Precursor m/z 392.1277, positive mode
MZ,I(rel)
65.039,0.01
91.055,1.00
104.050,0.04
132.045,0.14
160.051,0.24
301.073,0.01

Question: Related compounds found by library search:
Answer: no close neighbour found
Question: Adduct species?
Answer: [M+H]+
Question: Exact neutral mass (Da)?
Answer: 391.1200
Question: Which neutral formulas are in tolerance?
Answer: C21H18ClN5O (+1.1 ppm), C19H22NO6P (+5.0 ppm), C11H21F3N5O5P (-7.2 ppm), C10H22FN5O8S (+8.0 ppm), C27H15F2N (+8.1 ppm); 135 CHNOPSFCl formulas within 10 ppm
Question: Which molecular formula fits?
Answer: C21H18ClN5O
Question: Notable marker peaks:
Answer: 91.055 = benzyl/tropylium
Question: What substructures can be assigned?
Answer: amide; aniline nitrogen; benzene ring; aryl chloride
Question: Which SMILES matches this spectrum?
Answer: Cn1nnc2cc(C(=O)Nc3ccc(NCc4ccccc4)c(Cl)c3)ccc21
Question: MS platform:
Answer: Bruker timsTOF Pro 2
Question: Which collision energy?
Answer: 40 eV
Question: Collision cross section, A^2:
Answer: 199.2
